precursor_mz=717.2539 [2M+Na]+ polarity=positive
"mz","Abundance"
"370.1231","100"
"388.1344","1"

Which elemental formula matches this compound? C19H19F2NO3
Ion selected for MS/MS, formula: C38H38F4N2NaO6+
MS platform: Bruker timsTOF Pro 2
Energy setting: 20 eV
Collision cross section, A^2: 268.1
